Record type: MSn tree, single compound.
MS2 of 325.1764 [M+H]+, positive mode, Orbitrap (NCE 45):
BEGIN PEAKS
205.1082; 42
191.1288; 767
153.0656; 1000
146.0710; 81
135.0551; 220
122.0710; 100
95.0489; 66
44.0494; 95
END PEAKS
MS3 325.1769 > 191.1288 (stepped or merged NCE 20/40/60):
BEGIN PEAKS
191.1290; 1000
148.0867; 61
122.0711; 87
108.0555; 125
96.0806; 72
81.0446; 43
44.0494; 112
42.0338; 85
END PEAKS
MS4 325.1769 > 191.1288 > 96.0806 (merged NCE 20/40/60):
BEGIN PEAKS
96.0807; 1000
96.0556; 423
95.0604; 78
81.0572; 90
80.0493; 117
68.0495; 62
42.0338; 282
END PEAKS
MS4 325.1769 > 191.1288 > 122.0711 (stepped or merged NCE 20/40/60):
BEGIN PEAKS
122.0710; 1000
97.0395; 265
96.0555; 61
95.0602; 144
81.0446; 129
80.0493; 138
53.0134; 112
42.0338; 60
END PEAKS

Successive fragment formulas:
C17H21N6O+ -(C7H6N2O)-> C10H15N4+ -(C4H5N3)-> C6H10N+
C17H21N6O+ -(C7H6N2O)-> C10H15N4+ -(C4H7N)-> C6H8N3+
Question: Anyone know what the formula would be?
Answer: C17H20N6O
Question: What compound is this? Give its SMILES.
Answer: O=C(c1cc(C2CC2)[nH]n1)N1CC2CN(c3ncccn3)CC2C1
